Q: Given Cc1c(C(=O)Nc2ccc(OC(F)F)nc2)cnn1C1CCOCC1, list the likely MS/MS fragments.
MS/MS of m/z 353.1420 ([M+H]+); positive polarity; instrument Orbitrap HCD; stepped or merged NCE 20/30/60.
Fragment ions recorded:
353.1417 (100) (C16H19F2N4O3+) / 201.0770 (82) (C10H9N4O+) / 285.1350 (56) (C15H17N4O2+) / 269.0847 (39) (C11H11F2N4O2+) / 109.0394 (38) (C5H5N2O+) / 67.0541 (28) (C5H7+) / 85.0647 (27) (C5H9O+) / 146.0710 (22) (C8H8N3+)
